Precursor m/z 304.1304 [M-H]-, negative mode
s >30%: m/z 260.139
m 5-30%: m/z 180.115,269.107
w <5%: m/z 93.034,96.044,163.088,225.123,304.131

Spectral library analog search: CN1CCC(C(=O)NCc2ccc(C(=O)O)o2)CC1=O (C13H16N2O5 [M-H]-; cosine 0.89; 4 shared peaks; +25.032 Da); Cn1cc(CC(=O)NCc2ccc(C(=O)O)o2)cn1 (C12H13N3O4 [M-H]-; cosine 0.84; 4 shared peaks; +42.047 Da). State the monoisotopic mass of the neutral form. 305.1376. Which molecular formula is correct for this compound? C15H19N3O4. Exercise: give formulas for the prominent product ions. 260.139 C14H18N3O2-; 180.115 C9H14N3O-. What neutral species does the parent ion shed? CO2 (carbon dioxide) to 260.139. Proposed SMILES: c1(C(=O)O)ccc(CNC(=O)CCc2c(C)nn(C)c2C)o1. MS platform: Bruker timsTOF Pro 2. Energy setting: 20 eV. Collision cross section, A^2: 190.4.
